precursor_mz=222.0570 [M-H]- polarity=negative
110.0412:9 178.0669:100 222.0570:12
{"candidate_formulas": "C8H15Cl2N3 (-0.1 ppm), C11H10FNO3 (-0.9 ppm), C6H11ClFN5O (+3.0 ppm), C5H11FN5O2P (+3.8 ppm), C14H9NO2 (+4.2 ppm); 7 CHNOPSFCl formulas within 5 ppm", "formula": "C11H10FNO3", "precursor_ion": "C11H9FNO3-", "fragments": "178.0669 C10H9FNO-, 110.0412 C6H5FN-", "neutral_losses": "CO2 (carbon dioxide) to 178.0669", "rdbe": "7", "smiles": "O=C(O)C1(C(=O)Nc2cccc(F)c2)CC1", "instrument": "Orbitrap ID-X", "collision_energy": "NCE 20"}
